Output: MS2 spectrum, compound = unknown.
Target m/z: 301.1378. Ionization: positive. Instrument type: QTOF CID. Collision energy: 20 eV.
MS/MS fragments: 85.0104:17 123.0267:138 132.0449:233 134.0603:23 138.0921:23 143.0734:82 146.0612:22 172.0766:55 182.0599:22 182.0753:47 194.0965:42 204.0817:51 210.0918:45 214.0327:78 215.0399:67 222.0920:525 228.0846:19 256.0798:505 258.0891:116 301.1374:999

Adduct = [M+H]+
Formula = C17H20N2OS
Smiles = N(C(=O)c1sccc1C1CC1)c1cccc(CN(C)C)c1
